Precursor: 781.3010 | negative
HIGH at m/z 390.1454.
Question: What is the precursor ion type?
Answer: [2M-H]-
Question: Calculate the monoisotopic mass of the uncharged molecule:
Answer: 391.1532
Question: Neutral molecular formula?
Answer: C22H21N3O4
Question: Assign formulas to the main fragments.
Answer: 390.1454 C22H20N3O4-
Question: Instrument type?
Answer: Bruker timsTOF Pro 2
Question: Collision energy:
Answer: 20 eV
Question: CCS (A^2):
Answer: 275.0
